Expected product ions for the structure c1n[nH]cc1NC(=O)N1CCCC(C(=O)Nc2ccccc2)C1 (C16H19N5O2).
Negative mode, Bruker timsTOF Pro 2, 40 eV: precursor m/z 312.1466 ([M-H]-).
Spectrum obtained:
83.0503,10 C5H7O-
92.0507,52 C6H6N-
108.0206,15 C4H2N3O-
110.0613,8 C6H8NO-
203.1194,100 C12H15N2O-
CCS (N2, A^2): 186.6
